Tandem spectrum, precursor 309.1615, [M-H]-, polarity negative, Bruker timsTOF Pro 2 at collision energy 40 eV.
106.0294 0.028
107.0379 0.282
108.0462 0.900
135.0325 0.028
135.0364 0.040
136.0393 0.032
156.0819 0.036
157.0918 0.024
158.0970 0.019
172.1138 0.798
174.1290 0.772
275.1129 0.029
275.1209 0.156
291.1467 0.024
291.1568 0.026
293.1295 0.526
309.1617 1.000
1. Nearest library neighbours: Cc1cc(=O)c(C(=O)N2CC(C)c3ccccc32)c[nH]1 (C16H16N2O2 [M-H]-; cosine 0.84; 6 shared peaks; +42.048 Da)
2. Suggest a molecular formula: C19H22N2O2
3. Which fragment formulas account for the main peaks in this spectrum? 174.1290 C12H16N-; 172.1138 C12H14N-; 108.0462 C6H6NO-
4. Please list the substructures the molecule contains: amide; benzene ring; pyridine
5. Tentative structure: c1c(C)[nH]cc(C(=O)N2CCc3cc(C(C)(C)C)ccc32)c1=O
6. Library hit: 5-(5-tert-butyl-2,3-dihydro-1H-indole-1-carbonyl)-2-methyl-1,4-dihydropyridin-4-one
